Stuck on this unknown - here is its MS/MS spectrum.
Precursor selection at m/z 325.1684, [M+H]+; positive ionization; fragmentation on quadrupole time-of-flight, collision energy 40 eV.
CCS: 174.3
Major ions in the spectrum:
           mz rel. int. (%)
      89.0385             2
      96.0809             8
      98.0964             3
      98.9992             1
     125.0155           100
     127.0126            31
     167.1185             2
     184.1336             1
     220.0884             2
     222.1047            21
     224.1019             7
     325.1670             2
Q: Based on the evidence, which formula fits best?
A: C17H25ClN2O2
Q: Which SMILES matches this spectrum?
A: COCCC(=O)NCC1CCN(Cc2ccccc2Cl)CC1
Q: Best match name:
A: N-({1-[(2-chlorophenyl)methyl]piperidin-4-yl}methyl)-3-methoxypropanamide
